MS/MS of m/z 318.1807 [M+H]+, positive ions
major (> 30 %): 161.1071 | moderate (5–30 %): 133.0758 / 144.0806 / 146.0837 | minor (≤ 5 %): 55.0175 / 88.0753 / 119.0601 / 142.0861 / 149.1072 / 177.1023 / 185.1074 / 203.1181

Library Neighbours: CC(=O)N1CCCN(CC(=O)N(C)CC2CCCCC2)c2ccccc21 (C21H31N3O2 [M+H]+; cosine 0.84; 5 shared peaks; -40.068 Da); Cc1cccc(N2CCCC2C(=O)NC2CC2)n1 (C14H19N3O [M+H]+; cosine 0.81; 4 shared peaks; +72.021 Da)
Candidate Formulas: C17H23N3O3 (-1.6 ppm), C8H25FN7O3P (-2.0 ppm), C12H23F4N3O2 (+2.5 ppm), C9H25ClFN7O2 (-2.5 ppm); 13 CHNOPSFCl formulas within 5 ppm
Formula: C17H23N3O3
Name: 3,3-dimethyl-1-[3-(4-morpholinyl)-3-oxopropyl]-3,4-dihydro-2(1H)-quinoxalinone
Smiles: CC1(C)Nc2ccccc2N(CCC(=O)N2CCOCC2)C1=O
Instrument: Orbitrap ID-X
Collision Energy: 60% (normalized)
